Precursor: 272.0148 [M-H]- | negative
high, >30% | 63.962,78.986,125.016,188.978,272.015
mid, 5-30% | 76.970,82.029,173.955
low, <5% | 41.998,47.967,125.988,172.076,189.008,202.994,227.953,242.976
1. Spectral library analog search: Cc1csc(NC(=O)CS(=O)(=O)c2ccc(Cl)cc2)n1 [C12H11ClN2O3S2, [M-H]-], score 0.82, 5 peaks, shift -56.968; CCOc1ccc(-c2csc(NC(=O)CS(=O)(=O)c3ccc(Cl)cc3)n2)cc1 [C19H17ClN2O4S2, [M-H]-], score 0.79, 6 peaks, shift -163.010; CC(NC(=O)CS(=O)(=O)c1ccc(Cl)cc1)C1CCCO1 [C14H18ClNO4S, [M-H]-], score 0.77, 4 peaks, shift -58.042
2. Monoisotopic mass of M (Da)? 273.0226
3. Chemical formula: C11H12ClNO3S
4. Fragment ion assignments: 242.976 C9H6ClNO3S-; 188.978 C7H6ClO2S-; 173.955 C6H3ClO2S-; 82.029 C4H4NO-; 78.986 CH3O2S-; 76.970 CHO2S-; 63.962 O2S-
5. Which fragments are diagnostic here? 41.998 = cyanate
6. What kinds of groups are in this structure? amide, sulfone, benzene ring, aryl chloride
7. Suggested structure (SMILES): CS(=O)(=O)c1cc(C(=O)NC2CC2)ccc1Cl
8. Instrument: Orbitrap ID-X, MSn scans merged into one pseudo-MS2
9. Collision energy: merged NCE 20/30/40/60
